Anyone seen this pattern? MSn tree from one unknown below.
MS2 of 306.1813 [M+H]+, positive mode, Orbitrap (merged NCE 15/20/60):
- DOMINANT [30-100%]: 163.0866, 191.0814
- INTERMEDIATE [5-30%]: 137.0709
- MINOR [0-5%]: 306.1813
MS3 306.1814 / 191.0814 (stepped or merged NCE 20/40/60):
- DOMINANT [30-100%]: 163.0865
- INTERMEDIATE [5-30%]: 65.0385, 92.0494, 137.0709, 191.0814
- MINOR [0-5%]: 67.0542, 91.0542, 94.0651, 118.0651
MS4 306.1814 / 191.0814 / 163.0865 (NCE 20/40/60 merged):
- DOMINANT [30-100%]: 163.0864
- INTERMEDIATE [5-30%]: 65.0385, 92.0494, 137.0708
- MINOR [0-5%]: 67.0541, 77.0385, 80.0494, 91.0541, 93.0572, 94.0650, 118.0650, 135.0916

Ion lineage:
C16H24N3O3+, minus C6H13NO gives C10H11N2O2+, minus CO gives C9H11N2O+
Formula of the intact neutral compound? C16H23N3O3. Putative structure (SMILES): C1CC(CNC(=O)C(C)n2nc3c(cc2=O)CCC3)CCO1.
